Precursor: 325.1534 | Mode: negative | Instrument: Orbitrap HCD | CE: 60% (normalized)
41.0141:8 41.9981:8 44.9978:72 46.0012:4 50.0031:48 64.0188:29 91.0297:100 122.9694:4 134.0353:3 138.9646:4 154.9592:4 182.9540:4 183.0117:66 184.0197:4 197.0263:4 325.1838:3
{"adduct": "[M-H]-", "formula": "C15H18N8O", "fragments": "91.0297 C5H3N2-; 64.0188 C4H2N-; 50.0031 C3N-; 41.9981 CNO-", "groups": "amide, tertiary amine, pyridine, pyrrolidine, imidazole", "smiles": "CN1CC(NC(=O)c2ccn3nnnc3c2)C(c2cncn2C)C1"}
